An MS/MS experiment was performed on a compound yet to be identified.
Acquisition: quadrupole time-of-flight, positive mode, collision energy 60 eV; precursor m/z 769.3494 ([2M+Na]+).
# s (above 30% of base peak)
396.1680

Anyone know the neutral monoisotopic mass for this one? 373.1790. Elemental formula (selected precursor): C46H46N6NaO4+. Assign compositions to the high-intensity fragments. 396.1680 C23H23N3NaO2+. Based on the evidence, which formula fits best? C23H23N3O2. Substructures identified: amide, nitrile, benzene ring, pyrrolidine. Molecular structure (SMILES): N#Cc1ccc(C2(NC(=O)C3CCN(C(=O)c4ccccc4)C3)CCC2)cc1.
